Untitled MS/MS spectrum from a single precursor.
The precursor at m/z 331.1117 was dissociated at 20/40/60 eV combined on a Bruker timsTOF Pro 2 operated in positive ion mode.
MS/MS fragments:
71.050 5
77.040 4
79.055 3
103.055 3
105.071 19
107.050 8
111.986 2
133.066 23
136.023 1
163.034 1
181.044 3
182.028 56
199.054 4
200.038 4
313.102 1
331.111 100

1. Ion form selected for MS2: [M+H]+
2. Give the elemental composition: C17H18N2O3S
3. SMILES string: O=C(NC1COc2ccccc2C1)c1csc(C2CCCO2)n1
4. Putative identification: N-(3,4-dihydro-2H-1-benzopyran-3-yl)-2-(oxolan-2-yl)-1,3-thiazole-4-carboxamide
